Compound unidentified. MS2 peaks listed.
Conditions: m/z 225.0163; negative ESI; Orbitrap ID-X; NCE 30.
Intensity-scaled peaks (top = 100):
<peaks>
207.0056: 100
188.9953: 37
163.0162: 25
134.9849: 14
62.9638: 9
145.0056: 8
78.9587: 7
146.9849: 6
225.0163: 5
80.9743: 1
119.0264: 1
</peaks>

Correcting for [M-H]-, the parent compound comes out at 225.0163 + 1.0073 = 226.0236 Da.
Candidate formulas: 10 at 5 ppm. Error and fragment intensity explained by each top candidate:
C11H5F3O2 -2.6 ppm, 48%
C6H11O7P -2.9 ppm, 100%
C7H11ClO6 -3.7 ppm, 82%
C6H11FN2O2S2 -4.5 ppm, 18%
C6H11O7P accounts for the largest share of fragment intensity and is selected (-2.9 ppm, RDBE 2).
Annotated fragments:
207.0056 C6H8O6P-, loss of water (H2O)
188.9953 C6H6O5P-, loss of two waters (H4O2)
163.0162 C5H8O4P-, loss of CH2O3
146.9849 C4H4O4P-, loss of C2H6O3
145.0056 C5H6O3P-, loss of CH4O4
134.9849 C3H4O4P-, loss of C3H6O3
78.9587 O3P-, loss of C6H10O4; metaphosphate
62.9638 O2P-, loss of C6H10O5
Substructures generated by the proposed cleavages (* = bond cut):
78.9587 *P(=O)(O)O
Identified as O=P(O)(O)CC(CCC(=O)O)C(=O)O (molecular formula C6H11O7P).
